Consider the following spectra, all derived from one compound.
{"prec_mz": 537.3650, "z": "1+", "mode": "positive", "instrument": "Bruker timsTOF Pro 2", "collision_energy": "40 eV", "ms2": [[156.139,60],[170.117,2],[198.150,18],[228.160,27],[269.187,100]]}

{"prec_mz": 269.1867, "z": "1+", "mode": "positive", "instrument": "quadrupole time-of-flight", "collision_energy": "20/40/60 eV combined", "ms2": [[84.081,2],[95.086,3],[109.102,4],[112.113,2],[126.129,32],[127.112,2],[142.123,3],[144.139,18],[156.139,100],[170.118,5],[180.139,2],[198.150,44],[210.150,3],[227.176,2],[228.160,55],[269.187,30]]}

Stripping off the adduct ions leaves 268.1789 from 537.3650 as [2M+H]+, 268.1794 from 269.1867 as [M+H]+.
1. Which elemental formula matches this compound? C14H24N2O3
2. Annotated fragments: from the [M+H]+ precursor, 198.150 C11H20NO2+, 170.118 C9H16NO2+, 156.139 C9H18NO+, 144.139 C8H18NO+, 126.129 C8H16N+
3. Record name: 1-{3-[3-(hydroxymethyl)-3-propylpyrrolidine-1-carbonyl]azetidin-1-yl}ethan-1-one
4. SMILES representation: CCCC1(CO)CCN(C(=O)C2CN(C(C)=O)C2)C1
